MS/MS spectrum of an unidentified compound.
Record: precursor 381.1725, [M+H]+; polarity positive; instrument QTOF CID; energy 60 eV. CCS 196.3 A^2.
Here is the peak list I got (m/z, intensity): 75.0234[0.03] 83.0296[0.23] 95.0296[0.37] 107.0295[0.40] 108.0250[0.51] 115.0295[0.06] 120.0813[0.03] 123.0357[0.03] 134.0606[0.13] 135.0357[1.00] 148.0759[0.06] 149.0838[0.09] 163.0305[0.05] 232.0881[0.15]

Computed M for [M+H]+: 381.1725 - 1.0073 = 380.1652
Entry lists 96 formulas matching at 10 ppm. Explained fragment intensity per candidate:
C12H23F2N8O2P +0.7 ppm, 96%
C21H21FN4O2 +1.0 ppm, 100%
C11H19F3N10O2 +2.0 ppm, 96%
C18H22F2N4O3 -2.0 ppm, 95%
Scoring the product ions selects C21H21FN4O2 (mass error +1.0 ppm, RDBE 13).
Major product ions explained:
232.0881 C12H11FN3O+, loss of C9H11NO
148.0759 C9H10NO+, loss of C12H12FN3O
134.0606 C8H8NO+, loss of C13H14FN3O
95.0296 C6H4F+, loss of C15H18N4O2
Suggested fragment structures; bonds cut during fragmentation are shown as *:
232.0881 *C(=O)c1nc(C(C)C)n(-c2cccc(F)c2)n1
148.0759 *N1CCOc2cc(C)ccc21
134.0606 *c1ccc2c(c1)OCCN2*
95.0296 *c1cccc(F)c1
With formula C21H21FN4O2, the structure that explains the spectrum is Cc1ccc2c(c1)OCCN2C(=O)c1nc(C(C)C)n(-c2cccc(F)c2)n1.
Closely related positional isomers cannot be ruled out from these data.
